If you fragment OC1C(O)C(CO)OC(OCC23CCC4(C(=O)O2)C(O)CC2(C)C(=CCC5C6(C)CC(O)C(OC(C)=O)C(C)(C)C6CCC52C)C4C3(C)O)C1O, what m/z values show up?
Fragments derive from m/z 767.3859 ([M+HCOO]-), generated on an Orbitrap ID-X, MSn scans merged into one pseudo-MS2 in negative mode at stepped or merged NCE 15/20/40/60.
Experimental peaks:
# 5-30%
85.0292 [C4H5O2-] / 89.0242 [C3H5O3-] / 95.0133 [C5H3O2-] / 101.0241 [C4H5O3-] / 113.0243 [C5H5O3-] / 119.0347 [C4H7O4-] / 143.0349 [C6H7O4-] / 161.0453 [C6H9O5-] / 179.0556 [C6H11O6-] / 721.3781 [C38H57O13-]
# above 30% of base peak
59.0135 [C2H3O2-] / 71.0135 [C3H3O2-]
